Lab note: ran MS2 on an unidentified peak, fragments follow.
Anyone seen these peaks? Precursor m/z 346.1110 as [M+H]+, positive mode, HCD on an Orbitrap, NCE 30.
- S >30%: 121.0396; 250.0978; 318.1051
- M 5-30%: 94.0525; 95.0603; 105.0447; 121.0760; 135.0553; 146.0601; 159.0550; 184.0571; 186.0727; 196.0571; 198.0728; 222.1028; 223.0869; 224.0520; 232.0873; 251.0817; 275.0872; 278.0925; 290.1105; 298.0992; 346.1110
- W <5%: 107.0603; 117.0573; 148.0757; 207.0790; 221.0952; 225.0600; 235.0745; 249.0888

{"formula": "C16H13F2N5O2", "smiles": "Cc1c(C(=O)Nc2cccnc2)nnn1-c1ccc(OC(F)F)cc1"}
